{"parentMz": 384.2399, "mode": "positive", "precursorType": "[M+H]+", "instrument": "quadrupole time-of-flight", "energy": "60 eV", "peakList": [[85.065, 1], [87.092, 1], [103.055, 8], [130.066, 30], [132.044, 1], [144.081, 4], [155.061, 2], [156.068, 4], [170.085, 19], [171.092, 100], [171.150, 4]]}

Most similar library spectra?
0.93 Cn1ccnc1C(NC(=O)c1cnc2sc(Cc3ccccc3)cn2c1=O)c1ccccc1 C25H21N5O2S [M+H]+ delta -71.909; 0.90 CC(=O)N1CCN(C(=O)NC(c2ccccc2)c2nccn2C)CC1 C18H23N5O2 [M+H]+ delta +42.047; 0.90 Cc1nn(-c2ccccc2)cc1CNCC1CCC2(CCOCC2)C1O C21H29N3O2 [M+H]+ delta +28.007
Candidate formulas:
C15H35Cl2N7 (-1.2 ppm), C21H29N5O2 (+1.3 ppm), C14H34N5O5P (+7.5 ppm); 34 CHNOPSFCl formulas within 10 ppm
What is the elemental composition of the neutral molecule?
C21H29N5O2
For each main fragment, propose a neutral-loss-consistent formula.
171.150 C9H19N2O+; 171.092 C11H11N2+; 170.085 C11H10N2+; 156.068 C10H8N2+
Compound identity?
N-[(1-methyl-1H-imidazol-2-yl)(phenyl)methyl]-4-[(oxolan-2-yl)methyl]piperazine-1-carboxamide
Structure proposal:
Cn1ccnc1C(NC(=O)N1CCN(CC2CCCO2)CC1)c1ccccc1
